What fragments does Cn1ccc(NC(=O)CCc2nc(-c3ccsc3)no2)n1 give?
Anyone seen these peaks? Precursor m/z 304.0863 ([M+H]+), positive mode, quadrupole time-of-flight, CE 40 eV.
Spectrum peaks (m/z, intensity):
81.0446=26 <C4H5N2+>
98.0713=380 <C4H8N3+>
100.0217=131
108.0557=45 <C5H6N3+>
109.0106=40
110.0718=30 <C5H8N3+>
124.0506=55 <C5H6N3O+>
125.0170=156 <C5H5N2S+>
126.0015=27
134.0061=23
134.0717=999 <C7H8N3+>
136.0222=338
138.0177=26
151.0329=55 <C7H7N2S+>
152.0824=352 <C7H10N3O+>
161.0173=26 <C8H5N2S+>
162.0010=33 <C8H4NOS+>
162.0663=35
179.0281=294 <C8H7N2OS+>
180.0776=46
